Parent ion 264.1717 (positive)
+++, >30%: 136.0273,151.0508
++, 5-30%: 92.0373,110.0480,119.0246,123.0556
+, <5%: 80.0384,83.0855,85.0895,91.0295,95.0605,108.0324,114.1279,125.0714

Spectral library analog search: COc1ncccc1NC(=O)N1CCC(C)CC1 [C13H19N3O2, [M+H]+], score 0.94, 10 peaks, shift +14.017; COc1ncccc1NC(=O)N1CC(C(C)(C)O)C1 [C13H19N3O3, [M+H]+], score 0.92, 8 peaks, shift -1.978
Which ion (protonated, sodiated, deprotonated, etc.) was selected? [M+H]+
Formula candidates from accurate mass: C13H26ClNO2 (-3.0 ppm), C14H21N3O2 (+4.0 ppm), C11H25N3O2S (-8.8 ppm); 9 CHNOPSFCl formulas within 10 ppm
Elemental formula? C14H21N3O2
Looking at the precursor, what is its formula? C14H22N3O2+
Give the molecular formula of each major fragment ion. 151.0508 C7H7N2O2+, 136.0273 C6H4N2O2+, 123.0556 C6H7N2O+
In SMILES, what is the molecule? COc1ncccc1NC(=O)N(C)C(C)C1(C)CC1
Instrument: Bruker timsTOF Pro 2
Energy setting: 40 eV
CCS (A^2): 238.7
